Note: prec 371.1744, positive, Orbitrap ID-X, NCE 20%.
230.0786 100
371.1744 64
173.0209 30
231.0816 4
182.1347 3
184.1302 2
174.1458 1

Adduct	[M+H-H2O]+
Neutral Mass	388.1781
Formula	C17H24BF3N2O4
Fragments	230.0786 C11H11F3NO+, 182.1347 C9H17BNO2+, 173.0209 C8H4F3O+
Rdbe	6
Smiles	CC(C)CC(NC(=O)C(C)(C)NC(=O)c1ccccc1C(F)(F)F)B(O)O
